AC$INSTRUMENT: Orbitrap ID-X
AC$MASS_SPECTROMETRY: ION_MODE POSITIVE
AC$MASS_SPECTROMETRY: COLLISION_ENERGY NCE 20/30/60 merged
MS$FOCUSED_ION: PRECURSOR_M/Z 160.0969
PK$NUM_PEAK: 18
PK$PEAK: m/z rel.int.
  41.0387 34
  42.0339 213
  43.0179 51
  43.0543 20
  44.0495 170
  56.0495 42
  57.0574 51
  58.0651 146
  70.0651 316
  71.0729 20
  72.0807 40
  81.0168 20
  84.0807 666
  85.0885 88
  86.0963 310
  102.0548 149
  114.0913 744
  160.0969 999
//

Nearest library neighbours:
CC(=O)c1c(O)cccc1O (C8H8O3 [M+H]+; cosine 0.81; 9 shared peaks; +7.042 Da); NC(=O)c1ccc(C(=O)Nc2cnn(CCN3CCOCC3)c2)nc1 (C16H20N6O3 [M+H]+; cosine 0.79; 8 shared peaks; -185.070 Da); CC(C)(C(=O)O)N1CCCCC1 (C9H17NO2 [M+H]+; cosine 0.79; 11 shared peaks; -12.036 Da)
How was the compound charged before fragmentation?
[M+H]+
Possible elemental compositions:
C7H13NO3 (+0.5 ppm)
Empirical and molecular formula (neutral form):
C7H13NO3
Which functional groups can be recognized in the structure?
carboxylic acid, tertiary amine, morpholine
What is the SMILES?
CC1CN(C)CC(C(=O)O)O1
